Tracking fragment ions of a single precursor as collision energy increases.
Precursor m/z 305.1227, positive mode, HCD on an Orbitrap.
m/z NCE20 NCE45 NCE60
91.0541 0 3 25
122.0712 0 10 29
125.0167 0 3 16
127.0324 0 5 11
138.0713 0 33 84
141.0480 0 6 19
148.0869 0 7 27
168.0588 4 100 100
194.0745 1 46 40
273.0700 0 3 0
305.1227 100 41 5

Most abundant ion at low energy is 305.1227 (C15H18FN4S+); at high energy it is 168.0588 (C7H10N3S+).
- Adduct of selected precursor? [M+H]+
- Peak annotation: 194.0745 C9H12N3S+, 168.0588 C7H10N3S+, 148.0869 C8H10N3+, 138.0713 C8H9FN+, 127.0324 C5H7N2S+, 125.0167 C5H5N2S+, 122.0712 C6H8N3+
- Empirical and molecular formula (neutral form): C15H17FN4S
- 2D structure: CSc1nccc(N2CCN(c3ccccc3F)CC2)n1
